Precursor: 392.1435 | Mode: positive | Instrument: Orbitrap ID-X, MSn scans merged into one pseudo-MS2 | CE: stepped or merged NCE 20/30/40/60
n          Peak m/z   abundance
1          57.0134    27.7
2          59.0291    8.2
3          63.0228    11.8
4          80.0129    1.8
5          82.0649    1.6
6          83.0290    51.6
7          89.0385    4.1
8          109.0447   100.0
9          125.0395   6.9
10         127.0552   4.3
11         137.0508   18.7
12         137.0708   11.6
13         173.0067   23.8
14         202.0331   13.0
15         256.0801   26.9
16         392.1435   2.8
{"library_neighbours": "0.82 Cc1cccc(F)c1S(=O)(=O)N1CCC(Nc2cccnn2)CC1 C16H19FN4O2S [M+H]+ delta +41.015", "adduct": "[M+H]+", "formula": "C19H22FN3O3S", "fragments": "256.0801 C12H15FNO2S+, 202.0331 C8H9FNO2S+, 173.0067 C7H6FO2S+, 137.0708 C7H9N2O+, 109.0447 C7H6F+, 89.0385 C7H5+, 63.0228 C5H3+", "smiles": "Cc1cc(F)ccc1S(=O)(=O)N1CCC(COc2ccc(C3CC3)nn2)C1"}
